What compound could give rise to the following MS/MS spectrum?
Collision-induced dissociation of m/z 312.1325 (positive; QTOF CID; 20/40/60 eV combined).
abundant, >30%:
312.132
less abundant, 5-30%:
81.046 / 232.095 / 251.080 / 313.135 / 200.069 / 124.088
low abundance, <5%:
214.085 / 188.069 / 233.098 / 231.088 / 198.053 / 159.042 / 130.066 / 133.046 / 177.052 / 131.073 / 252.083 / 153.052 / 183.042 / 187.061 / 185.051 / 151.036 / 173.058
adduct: [M+H]+
formula: C15H16F3N3O
smiles: FC(F)(F)c1ccc(C2CN(Cc3cc[nH]n3)CCO2)cc1
name: 4-[(1H-pyrazol-3-yl)methyl]-2-[4-(trifluoromethyl)phenyl]morpholine
